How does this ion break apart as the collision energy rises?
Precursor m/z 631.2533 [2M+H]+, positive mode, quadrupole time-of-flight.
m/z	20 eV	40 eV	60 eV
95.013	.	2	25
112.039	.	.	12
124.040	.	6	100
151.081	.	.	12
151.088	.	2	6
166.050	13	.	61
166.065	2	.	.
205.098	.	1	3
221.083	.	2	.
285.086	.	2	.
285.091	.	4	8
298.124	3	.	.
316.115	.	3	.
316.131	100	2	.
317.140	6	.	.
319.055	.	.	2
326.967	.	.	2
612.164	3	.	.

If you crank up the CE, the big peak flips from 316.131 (C16H18N3O4+) to 124.040 (C6H6NO2+).
Candidate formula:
C16H17N3O4
Elucidated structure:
CNC(=O)c1cccc(NC(=O)CCNC(=O)c2ccco2)c1
What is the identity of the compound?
3-{3-[(furan-2-yl)formamido]propanamido}-N-methylbenzamide
